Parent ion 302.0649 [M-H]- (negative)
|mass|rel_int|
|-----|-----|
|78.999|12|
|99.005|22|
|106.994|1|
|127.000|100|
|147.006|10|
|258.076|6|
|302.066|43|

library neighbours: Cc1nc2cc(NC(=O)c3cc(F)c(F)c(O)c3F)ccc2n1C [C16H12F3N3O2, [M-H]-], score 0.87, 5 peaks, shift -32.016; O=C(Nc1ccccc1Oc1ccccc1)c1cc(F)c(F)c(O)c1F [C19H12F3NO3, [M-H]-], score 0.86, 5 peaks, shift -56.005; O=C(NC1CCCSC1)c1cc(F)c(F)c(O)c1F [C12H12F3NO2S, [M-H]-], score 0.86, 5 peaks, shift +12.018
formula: C13H12F3NO4
fragments: 258.076 C12H11F3NO2-, 147.006 C6H2F3O-, 127.000 C6HF2O-, 99.005 C5HF2-
groups: carboxylic acid; amide; phenol; benzene ring; pyrrolidine; aryl fluoride
smiles: CC1CN(C(=O)c2cc(F)c(F)c(O)c2F)CC1C(=O)O
instrument: Bruker timsTOF Pro 2
collision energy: stepped 20/40/60 eV
ccs: 163.0
